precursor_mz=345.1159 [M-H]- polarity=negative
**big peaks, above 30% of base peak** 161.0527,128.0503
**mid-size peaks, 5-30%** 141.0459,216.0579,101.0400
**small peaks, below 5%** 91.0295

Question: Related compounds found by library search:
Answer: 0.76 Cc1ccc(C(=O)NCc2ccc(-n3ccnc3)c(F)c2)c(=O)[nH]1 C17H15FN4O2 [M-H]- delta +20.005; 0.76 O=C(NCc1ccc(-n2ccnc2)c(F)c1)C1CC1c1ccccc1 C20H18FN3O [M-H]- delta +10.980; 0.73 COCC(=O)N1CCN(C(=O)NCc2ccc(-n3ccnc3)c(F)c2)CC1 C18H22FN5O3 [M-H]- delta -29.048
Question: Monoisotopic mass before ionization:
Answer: 346.1230
Question: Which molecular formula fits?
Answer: C20H15FN4O
Question: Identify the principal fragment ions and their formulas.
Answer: 216.0579 C11H7FN3O-, 161.0527 C9H6FN2-, 141.0459 C9H5N2-, 128.0503 C9H6N-
Question: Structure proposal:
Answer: O=C(NCc1ccc(-n2ccnc2)c(F)c1)c1cncc2ccccc12
Question: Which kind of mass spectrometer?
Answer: Bruker timsTOF Pro 2
Question: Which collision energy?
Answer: 40 eV
Question: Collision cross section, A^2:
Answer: 187.6
